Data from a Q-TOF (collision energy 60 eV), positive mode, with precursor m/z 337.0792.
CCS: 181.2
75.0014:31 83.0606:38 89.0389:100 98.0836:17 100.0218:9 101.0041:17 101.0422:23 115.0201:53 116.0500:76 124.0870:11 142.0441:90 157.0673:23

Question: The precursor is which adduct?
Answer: [M+H]+
Question: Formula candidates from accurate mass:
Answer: C14H16N4O2S2 (+1.4 ppm), C12H15F6O2P (+1.6 ppm), C8H12F4N4O6 (+7.8 ppm), C11H18Cl2N6S (+8.5 ppm), C12H15F2N2O5P (+9.7 ppm); 110 CHNOPSFCl formulas within 10 ppm
Question: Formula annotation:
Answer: C14H16N4O2S2
Question: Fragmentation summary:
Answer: 142.0441 C5H8N3S+; 116.0500 C8H6N+; 89.0389 C7H5+
Question: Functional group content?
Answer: nitrile; sulfonamide; benzene ring
Question: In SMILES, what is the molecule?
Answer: Cc1cc(C#N)ccc1S(=O)(=O)Nc1nnc(C(C)(C)C)s1
Question: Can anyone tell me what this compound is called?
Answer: N-(5-tert-butyl-1,3,4-thiadiazol-2-yl)-4-cyano-2-methylbenzene-1-sulfonamide
